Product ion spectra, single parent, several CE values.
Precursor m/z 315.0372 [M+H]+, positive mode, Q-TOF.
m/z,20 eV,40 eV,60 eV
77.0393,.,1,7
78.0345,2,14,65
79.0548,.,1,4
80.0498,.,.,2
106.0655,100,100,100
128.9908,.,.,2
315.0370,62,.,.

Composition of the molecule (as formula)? C13H12ClFN2O2S
Translate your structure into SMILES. CC(NS(=O)(=O)c1cccc(Cl)c1F)c1ccccn1
